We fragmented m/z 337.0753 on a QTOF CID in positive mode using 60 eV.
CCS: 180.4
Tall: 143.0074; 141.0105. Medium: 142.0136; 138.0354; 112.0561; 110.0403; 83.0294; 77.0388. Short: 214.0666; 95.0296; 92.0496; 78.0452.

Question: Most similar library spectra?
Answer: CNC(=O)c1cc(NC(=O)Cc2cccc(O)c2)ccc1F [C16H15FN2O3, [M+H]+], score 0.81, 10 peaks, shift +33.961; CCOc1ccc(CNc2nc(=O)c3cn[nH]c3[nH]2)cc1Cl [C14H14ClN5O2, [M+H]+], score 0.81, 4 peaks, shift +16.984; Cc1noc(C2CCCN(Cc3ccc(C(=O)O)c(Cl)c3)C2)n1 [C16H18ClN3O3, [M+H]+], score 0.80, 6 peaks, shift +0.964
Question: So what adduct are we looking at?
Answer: [M+H]+
Question: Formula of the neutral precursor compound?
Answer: C16H14ClFN2O3
Question: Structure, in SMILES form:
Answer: CNC(=O)c1cc(NC(=O)Cc2ccc(O)cc2Cl)ccc1F
